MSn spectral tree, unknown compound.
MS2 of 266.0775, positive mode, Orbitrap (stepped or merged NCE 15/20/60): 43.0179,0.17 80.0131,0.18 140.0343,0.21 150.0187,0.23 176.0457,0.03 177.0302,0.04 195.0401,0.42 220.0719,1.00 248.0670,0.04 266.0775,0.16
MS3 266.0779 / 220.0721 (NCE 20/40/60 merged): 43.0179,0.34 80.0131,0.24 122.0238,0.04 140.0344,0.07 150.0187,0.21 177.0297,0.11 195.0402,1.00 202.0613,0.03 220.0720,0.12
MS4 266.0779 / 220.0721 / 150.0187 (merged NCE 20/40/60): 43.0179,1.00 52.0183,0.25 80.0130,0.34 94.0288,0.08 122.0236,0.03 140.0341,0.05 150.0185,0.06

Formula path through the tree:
C11H12N3O5+, minus CH2O2 gives C10H10N3O3+
Adduct: [M+H]+
Formula: C11H11N3O5
Smiles: Cc1oc2nc[nH]c(=O)c2c1C(=O)NC(C)C(=O)O
